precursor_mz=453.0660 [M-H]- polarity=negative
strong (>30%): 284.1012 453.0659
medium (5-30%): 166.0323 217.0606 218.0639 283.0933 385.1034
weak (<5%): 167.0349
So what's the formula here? C20H19BrN6O2
Annotated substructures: benzene ring, pyridine, imidazole, pyrimidine, aryl bromide
SMILES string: Cn1c(=O)c2c(nc(NCc3cccnc3)n2Cc2cccc(Br)c2)n(C)c1=O
Instrument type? Orbitrap ID-X
Energy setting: NCE 20
